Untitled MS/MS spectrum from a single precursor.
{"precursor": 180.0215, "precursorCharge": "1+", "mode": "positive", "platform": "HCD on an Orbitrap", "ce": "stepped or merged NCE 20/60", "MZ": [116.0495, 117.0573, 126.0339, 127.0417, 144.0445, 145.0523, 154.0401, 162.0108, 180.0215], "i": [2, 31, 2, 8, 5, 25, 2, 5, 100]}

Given [M+H]+, one obtains M = 180.0215 - 1.0073 = 179.0142 Da.
5 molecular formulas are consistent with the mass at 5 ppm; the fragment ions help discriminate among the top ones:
C4H3F2N3O3 -0.1 ppm, 7%
C9H6ClNO +2.4 ppm, 94%
C5H7FNO3P -3.0 ppm, 0%
C8H6NO2P +3.4 ppm, 48%
Note: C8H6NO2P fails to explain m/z 145.0523, but C9H6ClNO accounts for it as C9H7NO+.
C9H6ClNO was retained as the molecular formula: +2.4 ppm, RDBE 7, best fragment agreement.
Interpreting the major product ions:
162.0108 C9H5ClN+, loss of water (H2O)
145.0523 C9H7NO+, loss of a chlorine radical (Cl)
144.0445 C9H6NO+, loss of hydrogen chloride (ClH)
127.0417 C9H5N+, loss of ClH2O
117.0573 C8H7N+, loss of CClO
Verdict: 5-CHLORO-8-HYDROXYQUINOLINE, formula C9H6ClNO, SMILES Oc1ccc(Cl)c2cccnc12.
